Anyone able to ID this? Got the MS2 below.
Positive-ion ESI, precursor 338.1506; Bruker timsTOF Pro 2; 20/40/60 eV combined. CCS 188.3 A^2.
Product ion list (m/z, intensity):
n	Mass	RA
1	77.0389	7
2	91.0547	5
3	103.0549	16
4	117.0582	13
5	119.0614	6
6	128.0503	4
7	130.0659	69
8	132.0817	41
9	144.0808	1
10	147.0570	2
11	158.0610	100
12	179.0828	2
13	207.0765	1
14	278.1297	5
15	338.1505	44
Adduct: [M+H]+
Formula: C19H19N3O3
Smiles: COCC(=O)Nc1ccc(NC(=O)c2cccc3c2ccn3C)cc1
